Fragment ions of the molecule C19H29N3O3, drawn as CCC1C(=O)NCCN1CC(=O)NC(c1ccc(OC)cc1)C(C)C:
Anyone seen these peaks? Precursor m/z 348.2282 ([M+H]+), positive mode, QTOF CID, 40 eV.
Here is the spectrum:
dominant, above 30% of base peak	121.065 [C8H9O+]	163.112 [C11H15O+]
intermediate, 5-30%	135.081
minor, below 5%	91.055 [C7H7+]	109.065 [C7H9O+]	113.108 [C6H13N2+]
